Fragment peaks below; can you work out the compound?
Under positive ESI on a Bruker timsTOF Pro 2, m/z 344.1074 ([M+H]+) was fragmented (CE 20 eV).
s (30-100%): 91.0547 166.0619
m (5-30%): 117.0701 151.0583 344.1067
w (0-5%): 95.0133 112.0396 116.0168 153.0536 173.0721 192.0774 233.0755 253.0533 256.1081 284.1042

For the [M+H]+ case the neutral comes to 344.1074 - 1.0073 = 343.1001 Da.
Note: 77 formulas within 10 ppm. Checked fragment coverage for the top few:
C14H18FN3O4S -0.2 ppm, 99%
C10H23ClN5O2PS +0.8 ppm, 91%
C12H12F3N7O2 -1.0 ppm, 81%
C10H17N9OS2 +1.1 ppm, 92%
C17H17N3O3S +3.1 ppm, 99%
Equal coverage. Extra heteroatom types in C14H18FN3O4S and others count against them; C17H17N3O3S stands (+3.1 ppm, RDBE 11).
Which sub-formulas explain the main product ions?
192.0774 C9H10N3O2+, loss of C8H8OS
166.0619 C7H8N3O2+, loss of C10H10OS
151.0583 C9H11S+, loss of C8H7N3O3
116.0168 C4H6NOS+, loss of C13H12N2O2
91.0547 C7H7+, loss of C10H11N3O3S; benzyl/tropylium
Explained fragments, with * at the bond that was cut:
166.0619 *NCc1noc(-c2ccco2)n1
151.0583 *C(C)SCc1ccccc1
91.0547 *Cc1ccccc1
Confirmed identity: 2-(benzylsulfanyl)-N-{[5-(furan-2-yl)-1,2,4-oxadiazol-3-yl]methyl}propanamide, C17H17N3O3S, CC(SCc1ccccc1)C(=O)NCc1noc(-c2ccco2)n1
